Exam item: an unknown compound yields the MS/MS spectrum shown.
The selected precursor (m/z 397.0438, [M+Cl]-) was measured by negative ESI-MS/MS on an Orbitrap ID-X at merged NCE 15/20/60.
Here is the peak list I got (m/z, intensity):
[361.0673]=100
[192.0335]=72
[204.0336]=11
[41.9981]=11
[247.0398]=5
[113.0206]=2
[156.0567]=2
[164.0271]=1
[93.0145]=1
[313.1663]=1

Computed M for [M+Cl]-: 397.0438 - 34.9694 = 362.0744
70 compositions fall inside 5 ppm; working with C17H13ClF2N4O (-0.5 ppm; RDBE 12).
Top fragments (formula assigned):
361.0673 C17H12ClF2N4O-, loss of hydrogen chloride (ClH)
247.0398 C11H8ClN4O-, loss of C6H5ClF2
204.0336 C10H7ClN3-, loss of C7H6ClF2NO
192.0335 C9H7ClN3-, loss of C8H6ClF2NO
41.9981 CNO-, loss of C16H13Cl2F2N3; cyanate
Fragment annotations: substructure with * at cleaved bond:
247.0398 *C(=O)NCCc1nc(-c2ccc(Cl)cc2)n[nH]1
204.0336 *CCc1nc(-c2ccc(Cl)cc2)n[nH]1
192.0335 *Cc1nc(-c2ccc(Cl)cc2)n[nH]1
It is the C17H13ClF2N4O compound drawn as O=C(NCCc1nc(-c2ccc(Cl)cc2)n[nH]1)c1cc(F)cc(F)c1.
